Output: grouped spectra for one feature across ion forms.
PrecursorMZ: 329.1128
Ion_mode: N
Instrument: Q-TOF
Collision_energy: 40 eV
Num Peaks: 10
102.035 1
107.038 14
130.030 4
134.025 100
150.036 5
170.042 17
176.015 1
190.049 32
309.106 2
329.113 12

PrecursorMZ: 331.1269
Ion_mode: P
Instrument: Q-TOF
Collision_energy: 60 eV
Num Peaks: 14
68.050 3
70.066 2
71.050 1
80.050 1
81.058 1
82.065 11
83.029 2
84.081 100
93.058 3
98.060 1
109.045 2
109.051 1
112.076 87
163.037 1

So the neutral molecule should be 330.1201 from 329.1128 as [M-H]-, 330.1196 from 331.1269 as [M+H]+.
{"formula": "C15H17F3N2O3", "fragments": "from the [M+H]+ precursor, 112.076 C6H10NO+; 93.058 C6H7N+; 84.081 C5H10N+; 82.065 C5H8N+", "name": "1-methyl-6-oxo-N-[3-(2,2,2-trifluoroethoxy)phenyl]piperidine-2-carboxamide", "smiles": "CN1C(=O)CCCC1C(=O)Nc1cccc(OCC(F)(F)F)c1"}
